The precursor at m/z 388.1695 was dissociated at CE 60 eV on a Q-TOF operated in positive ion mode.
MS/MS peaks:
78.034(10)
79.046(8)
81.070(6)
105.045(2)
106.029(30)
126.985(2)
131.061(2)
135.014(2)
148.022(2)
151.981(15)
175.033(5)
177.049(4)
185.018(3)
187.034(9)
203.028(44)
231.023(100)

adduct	[M+H]+
formula	C20H25N3O3S
smiles	CC(C)OC1CCC(NC(=O)c2sccc2NC(=O)c2ccncc2)CC1
name	N-(2-{[4-(propan-2-yloxy)cyclohexyl]carbamoyl}thiophen-3-yl)pyridine-4-carboxamide
